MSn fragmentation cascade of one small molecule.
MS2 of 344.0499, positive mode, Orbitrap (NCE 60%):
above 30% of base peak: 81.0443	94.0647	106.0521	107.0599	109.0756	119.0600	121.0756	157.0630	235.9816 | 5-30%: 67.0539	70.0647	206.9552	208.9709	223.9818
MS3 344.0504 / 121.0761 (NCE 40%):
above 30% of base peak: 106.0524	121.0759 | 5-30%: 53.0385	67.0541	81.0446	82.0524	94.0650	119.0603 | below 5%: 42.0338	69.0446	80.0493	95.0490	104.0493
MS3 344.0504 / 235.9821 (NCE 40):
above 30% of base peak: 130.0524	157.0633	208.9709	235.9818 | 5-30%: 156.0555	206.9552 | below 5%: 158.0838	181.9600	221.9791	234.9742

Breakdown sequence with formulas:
C15H15BrN5+, minus C8H6BrN3 gives C7H9N2+
C15H15BrN5+, minus C6H8N2 gives C9H7BrN3+
1. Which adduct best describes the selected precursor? [M+H]+
2. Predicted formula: C15H14BrN5
3. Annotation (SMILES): Brc1ccc2ncnc(N3CC(Cn4ccnc4)C3)c2c1
